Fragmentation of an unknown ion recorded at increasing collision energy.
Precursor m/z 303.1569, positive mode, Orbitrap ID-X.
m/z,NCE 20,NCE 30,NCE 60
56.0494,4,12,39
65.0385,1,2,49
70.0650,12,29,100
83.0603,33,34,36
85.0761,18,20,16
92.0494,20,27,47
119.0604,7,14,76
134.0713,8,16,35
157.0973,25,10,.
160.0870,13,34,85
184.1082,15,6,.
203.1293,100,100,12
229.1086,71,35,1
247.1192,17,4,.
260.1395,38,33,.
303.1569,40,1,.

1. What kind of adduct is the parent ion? [M+H]+
2. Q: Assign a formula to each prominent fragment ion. 157.0973 C7H13N2O2+; 85.0761 C4H9N2+; 83.0603 C4H7N2+; 70.0650 C4H8N+; 56.0494 C3H6N+
3. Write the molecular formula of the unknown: C14H18N6O2
4. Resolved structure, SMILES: N1(c2nnnn2-c2ccccc2)CCN(C(=O)OCC)CC1
